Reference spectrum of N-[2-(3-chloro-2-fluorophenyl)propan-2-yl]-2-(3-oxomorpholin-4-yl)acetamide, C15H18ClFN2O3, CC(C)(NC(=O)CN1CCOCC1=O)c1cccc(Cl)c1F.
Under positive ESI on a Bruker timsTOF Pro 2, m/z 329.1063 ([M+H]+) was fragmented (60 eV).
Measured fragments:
big peaks (> 30 %): m/z 143.0066
mid-size peaks (5–30 %): m/z 86.0612 107.0302 114.0558
small peaks (≤ 5 %): m/z 116.9913
CCS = 168.7
